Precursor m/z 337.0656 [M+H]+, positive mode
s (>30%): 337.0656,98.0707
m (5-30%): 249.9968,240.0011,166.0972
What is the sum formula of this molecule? C14H17BrN4O
Main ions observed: 240.0011 C10H11BrNO+, 166.0972 C8H12N3O+, 98.0707 C4H8N3+
Loss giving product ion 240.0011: C4H7N3
Inferred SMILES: c1cc(NC(=O)C(C)Cn2nc(C)nc2C)ccc1Br
Known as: N-(4-bromophenyl)-3-(3,5-dimethyl-1H-1,2,4-triazol-1-yl)-2-methylpropanamide
Instrument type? Orbitrap ID-X
Energy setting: NCE 20%
